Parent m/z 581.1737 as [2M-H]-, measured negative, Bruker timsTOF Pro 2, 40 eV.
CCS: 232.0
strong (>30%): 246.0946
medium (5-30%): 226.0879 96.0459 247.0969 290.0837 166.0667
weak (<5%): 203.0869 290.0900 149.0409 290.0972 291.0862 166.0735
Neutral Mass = 291.0907
Formula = C15H14FNO4
Smiles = O=C(CCc1cccc(F)c1)NCc1ccc(C(=O)O)o1
